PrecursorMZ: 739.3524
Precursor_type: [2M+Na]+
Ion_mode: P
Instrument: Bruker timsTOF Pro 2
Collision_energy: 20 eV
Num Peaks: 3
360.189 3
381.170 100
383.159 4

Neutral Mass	358.1805
Formula	C19H23FN4O2
Fragments	381.170 C19H23FN4NaO2+
